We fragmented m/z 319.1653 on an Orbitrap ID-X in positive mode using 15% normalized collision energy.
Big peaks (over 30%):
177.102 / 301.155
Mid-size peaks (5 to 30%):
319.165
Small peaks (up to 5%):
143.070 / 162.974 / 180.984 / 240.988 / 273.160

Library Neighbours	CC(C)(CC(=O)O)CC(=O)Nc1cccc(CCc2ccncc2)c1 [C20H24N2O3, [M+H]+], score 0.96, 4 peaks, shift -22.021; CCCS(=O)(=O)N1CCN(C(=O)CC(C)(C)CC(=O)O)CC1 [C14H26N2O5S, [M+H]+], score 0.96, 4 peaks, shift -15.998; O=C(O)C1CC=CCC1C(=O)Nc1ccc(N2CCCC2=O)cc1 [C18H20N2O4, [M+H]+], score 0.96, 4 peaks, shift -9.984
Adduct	[M+H]+
Formula	C17H22N2O4
Fragments	301.155 C17H21N2O3+; 177.102 C10H13N2O+
Class	Indoles and derivatives
Groups	carboxylic acid, amide, benzene ring
Name	5-[(1-acetyl-2,3-dihydro-1H-indol-5-yl)amino]-3,3-dimethyl-5-oxopentanoic acid
Smiles	CC(=O)N1CCc2cc(NC(=O)CC(C)(C)CC(=O)O)ccc21
